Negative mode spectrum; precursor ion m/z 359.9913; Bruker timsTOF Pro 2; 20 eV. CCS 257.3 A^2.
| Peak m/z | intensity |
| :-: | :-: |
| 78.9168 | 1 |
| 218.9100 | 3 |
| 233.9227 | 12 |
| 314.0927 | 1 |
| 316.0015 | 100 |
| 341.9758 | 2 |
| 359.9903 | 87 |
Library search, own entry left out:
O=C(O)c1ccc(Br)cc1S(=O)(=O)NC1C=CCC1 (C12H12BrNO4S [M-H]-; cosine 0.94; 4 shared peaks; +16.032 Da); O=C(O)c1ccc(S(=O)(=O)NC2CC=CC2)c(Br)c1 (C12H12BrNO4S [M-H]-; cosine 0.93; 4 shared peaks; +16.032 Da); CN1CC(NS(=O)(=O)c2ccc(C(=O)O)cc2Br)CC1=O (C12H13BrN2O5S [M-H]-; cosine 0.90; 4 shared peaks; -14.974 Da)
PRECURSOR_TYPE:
[M-H]-
Based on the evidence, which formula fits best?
C13H16BrNO4S
What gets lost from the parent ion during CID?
CO2 (carbon dioxide) to 316.0015
Best-matching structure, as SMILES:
O=C(O)CCC1CCCN1S(=O)(=O)c1cccc(Br)c1
